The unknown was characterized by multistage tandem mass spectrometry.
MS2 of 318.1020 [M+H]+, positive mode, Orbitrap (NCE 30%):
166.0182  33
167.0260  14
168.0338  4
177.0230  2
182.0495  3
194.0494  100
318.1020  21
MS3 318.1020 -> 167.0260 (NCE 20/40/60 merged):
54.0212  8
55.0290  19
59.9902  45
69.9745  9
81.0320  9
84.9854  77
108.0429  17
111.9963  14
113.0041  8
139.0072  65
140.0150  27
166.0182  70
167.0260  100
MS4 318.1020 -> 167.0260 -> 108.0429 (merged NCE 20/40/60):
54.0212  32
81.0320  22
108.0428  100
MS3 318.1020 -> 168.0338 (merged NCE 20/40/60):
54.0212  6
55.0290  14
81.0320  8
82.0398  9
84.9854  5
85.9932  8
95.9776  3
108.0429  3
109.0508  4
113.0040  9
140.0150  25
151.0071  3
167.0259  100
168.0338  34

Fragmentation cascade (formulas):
C14H16N5O2S+ -(C9H11O2)-> C5H5N5S+ -(CHNS)-> C4H4N4+
C14H16N5O2S+ -(C9H10O2)-> C5H6N5S+
Give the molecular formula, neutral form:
C14H15N5O2S
Canonical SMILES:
COc1ccccc1OCCSc1nc2ncnc(N)c2[nH]1
